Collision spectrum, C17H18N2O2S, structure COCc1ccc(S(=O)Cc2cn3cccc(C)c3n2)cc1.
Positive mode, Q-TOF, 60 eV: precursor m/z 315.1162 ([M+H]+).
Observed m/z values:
<peakList>
<Peak moz="92.0500" intensity="4"/>
<Peak moz="93.0580" intensity="11"/>
<Peak moz="104.0501" intensity="3"/>
<Peak moz="118.0655" intensity="6"/>
<Peak moz="119.0625" intensity="8"/>
<Peak moz="131.0610" intensity="13"/>
<Peak moz="145.0766" intensity="73"/>
<Peak moz="146.0843" intensity="100"/>
</peakList>
